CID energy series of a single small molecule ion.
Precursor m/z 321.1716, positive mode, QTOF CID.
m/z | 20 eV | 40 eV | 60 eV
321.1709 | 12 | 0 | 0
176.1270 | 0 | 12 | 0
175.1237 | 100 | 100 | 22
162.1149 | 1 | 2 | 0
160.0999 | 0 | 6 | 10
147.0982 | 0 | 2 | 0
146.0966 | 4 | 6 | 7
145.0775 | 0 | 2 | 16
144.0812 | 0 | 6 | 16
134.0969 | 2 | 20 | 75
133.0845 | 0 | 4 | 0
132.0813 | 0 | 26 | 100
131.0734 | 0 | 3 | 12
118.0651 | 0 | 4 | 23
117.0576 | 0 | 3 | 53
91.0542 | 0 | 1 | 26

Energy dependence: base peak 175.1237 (C11H15N2+) at low CE -> 132.0813 (C9H10N+) at high CE.
- Adduct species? [M+H]+
- Key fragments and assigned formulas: 175.1237 C11H15N2+; 160.0999 C10H12N2+; 145.0775 C9H9N2+; 144.0812 C10H10N+; 134.0969 C9H12N+; 132.0813 C9H10N+; 131.0734 C9H9N+; 118.0651 C8H8N+
- Molecular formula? C19H20N4O
- What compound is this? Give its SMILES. c1cccc2c1N(C)CCN(Cc1nnc(-c3ccccc3)o1)C2
- What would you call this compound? 1-methyl-4-[(5-phenyl-1,3,4-oxadiazol-2-yl)methyl]-2,3,4,5-tetrahydro-1H-1,4-benzodiazepine
